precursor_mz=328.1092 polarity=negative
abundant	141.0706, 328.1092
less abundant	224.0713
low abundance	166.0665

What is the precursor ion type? [M-H]-. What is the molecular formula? C20H15N3O2. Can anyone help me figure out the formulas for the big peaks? 166.0665 C12H8N-, 141.0706 C11H9-. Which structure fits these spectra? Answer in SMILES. O=C(Cc1cccc2ccccc12)Nc1cc(-c2ccccn2)no1. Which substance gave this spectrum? 2-(NAPHTHALEN-1-YL)-N-[3-(PYRIDIN-2-YL)-1,2-OXAZOL-5-YL]ACETAMIDE. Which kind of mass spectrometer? Orbitrap ID-X. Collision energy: NCE 20.
